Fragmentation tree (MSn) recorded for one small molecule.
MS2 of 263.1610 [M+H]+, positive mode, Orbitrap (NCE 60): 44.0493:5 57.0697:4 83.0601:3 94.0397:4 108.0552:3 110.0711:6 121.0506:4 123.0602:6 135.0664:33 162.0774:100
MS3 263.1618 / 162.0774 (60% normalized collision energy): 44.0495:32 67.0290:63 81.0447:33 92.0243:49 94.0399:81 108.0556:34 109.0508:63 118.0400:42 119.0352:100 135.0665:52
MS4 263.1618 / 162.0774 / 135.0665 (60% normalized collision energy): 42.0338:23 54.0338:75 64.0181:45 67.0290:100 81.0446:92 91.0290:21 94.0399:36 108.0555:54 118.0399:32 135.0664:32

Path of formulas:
C12H19N6O+, minus C5H11NO gives C7H8N5+, minus CHN gives C6H7N4+
1. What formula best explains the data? C12H18N6O
2. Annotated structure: CC(Nc1ncnc2nc[nH]c12)C(=O)NC(C)(C)C
3. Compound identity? N-tert-butyl-2-[(7H-purin-6-yl)amino]propanamide
